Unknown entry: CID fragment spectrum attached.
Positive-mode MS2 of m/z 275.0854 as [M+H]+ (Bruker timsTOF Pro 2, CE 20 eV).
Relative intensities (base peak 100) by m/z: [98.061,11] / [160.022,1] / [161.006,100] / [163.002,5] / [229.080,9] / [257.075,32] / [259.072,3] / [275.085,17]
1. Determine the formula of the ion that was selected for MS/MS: C14H15N2O2S+
2. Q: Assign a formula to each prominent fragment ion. 257.075 C14H13N2OS+, 229.080 C13H13N2S+, 161.006 C9H5OS+, 98.061 C5H8NO+
3. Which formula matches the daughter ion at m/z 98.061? C5H8NO+
4. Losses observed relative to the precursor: H2O (water) to 257.075
5. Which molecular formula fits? C14H14N2O2S
6. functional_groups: amide; lactam; benzene ring; thiophene
7. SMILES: C1CC(NC(=O)c2cc3ccccc3s2)C(=O)N1C
